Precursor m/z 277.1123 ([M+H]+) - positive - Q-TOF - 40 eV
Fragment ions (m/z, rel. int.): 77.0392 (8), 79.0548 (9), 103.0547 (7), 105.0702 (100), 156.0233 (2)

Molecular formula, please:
C13H16N4OS
Please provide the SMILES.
Cc1ccccc1CSc1nnc(C)n1CC(N)=O
